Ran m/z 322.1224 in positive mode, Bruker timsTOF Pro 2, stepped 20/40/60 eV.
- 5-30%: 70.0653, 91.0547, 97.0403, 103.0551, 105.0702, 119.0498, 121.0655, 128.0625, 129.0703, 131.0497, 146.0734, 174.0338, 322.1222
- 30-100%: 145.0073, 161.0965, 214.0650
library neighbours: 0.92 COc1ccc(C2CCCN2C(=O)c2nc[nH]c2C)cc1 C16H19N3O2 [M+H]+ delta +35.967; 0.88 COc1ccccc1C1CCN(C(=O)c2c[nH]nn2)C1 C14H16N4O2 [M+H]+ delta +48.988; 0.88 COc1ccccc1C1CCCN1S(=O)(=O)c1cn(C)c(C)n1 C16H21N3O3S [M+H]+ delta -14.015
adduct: [M+H]+
candidate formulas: C7H21ClFN7O2S (+0.4 ppm), C15H19N3O3S (+1.3 ppm), C14H22Cl2FN3 (-7.3 ppm), C8H19F3N5O3P (-8.2 ppm); 50 CHNOPSFCl formulas within 10 ppm
formula: C15H19N3O3S
precursor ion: C15H20N3O3S+
fragments: 214.0650 C8H12N3O2S+, 161.0965 C11H13O+, 145.0073 C4H5N2O2S+
smiles: S(=O)(=O)(c1cn[nH]c1C)N1CCC(c2ccccc2OC)C1
name: 4-{[3-(2-methoxyphenyl)pyrrolidin-1-yl]sulfonyl}-5-methyl-1H-pyrazole
